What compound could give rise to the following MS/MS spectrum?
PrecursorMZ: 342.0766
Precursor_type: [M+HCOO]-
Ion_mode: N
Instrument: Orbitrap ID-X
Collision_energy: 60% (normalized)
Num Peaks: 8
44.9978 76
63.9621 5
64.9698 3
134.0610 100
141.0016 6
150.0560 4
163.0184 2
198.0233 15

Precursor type [M+HCOO]-; M(neutral) = 342.0766 - 44.9982 = 297.0784 Da.
Mass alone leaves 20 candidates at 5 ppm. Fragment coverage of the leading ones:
C12H15N3O4S +0.2 ppm, 100%
C10H17F2N3OS2 +1.0 ppm, 100%
C7H16ClN7O2S +3.1 ppm, 100%
Parsimony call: C12H15N3O4S (+0.2 ppm, RDBE 7) beats C10H17F2N3OS2, which covers the fragments equally but needs more heteroatom kinds.
Consistent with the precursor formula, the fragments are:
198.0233 C8H8NO3S-, loss of C5H8N2O3
141.0016 C6H5O2S-, loss of C7H11N3O4
134.0610 C8H8NO-, loss of C5H8N2O5S
63.9621 O2S-, loss of C13H16N3O4
Likely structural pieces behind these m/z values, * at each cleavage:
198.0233 *S(=O)(=O)c1cccc(C(=O)NC)c1
141.0016 *c1cccc(S(*)(=O)=O)c1
134.0610 *c1cccc(C(=O)NC)c1
Answer: C12H15N3O4S, N1(S(=O)(=O)c2cccc(C(=O)NC)c2)CCNC(=O)C1
